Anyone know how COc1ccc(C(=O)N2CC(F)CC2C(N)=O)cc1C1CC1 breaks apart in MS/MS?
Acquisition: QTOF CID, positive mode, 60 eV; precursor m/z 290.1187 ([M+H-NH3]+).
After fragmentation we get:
| peak | ProductMz | norm. int. |
| --- | --- | --- |
| 1 | 91.055 | 60 |
| 2 | 102.047 | 21 |
| 3 | 107.050 | 20 |
| 4 | 115.055 | 57 |
| 5 | 117.033 | 20 |
| 6 | 131.050 | 27 |
| 7 | 132.055 | 100 |
| 8 | 147.081 | 57 |
